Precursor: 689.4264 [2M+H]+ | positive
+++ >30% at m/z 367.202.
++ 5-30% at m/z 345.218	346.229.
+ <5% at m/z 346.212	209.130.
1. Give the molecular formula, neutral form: C20H28N2O3
2. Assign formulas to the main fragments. 345.218 C20H29N2O3+; 209.130 C11H17N2O2+
3. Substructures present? urea; benzene ring; pyrrolidine
4. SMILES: CC(C)Oc1ccc(C(C)NC(=O)N2CC3C4CCC(O4)C3C2)cc1
5. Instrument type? Bruker timsTOF Pro 2
6. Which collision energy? 20 eV
7. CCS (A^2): 260.4
